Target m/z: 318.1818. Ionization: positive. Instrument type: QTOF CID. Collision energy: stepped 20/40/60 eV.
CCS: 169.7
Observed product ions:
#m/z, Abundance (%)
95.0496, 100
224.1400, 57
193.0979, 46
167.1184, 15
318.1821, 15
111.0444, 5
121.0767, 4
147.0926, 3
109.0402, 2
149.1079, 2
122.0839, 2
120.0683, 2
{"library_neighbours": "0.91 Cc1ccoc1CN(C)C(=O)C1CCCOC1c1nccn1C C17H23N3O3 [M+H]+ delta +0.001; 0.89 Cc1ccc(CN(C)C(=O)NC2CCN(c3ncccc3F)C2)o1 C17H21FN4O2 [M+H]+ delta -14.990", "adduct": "[M+H]+", "neutral_mass": "317.1739", "formula": "C17H23N3O3", "smiles": "Cc1ccc(CN(C)C(=O)C2CCCOC2c2nccn2C)o1"}
